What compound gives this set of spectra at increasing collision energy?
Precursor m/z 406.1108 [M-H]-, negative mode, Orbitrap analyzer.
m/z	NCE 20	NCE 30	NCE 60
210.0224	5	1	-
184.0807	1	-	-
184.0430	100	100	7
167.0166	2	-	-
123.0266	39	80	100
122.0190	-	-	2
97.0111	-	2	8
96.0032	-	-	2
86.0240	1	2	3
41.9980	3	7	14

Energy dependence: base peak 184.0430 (C8H10NO2S-) at low CE -> 123.0266 (C7H7S-) at high CE.
fragments	184.0430 C8H10NO2S-; 123.0266 C7H7S-; 41.9980 CNO-
formula	C23H21NO4S
smiles	O(CC1c2ccccc2-c2ccccc21)C(=O)NC(CC(=O)O)Cc1cccs1
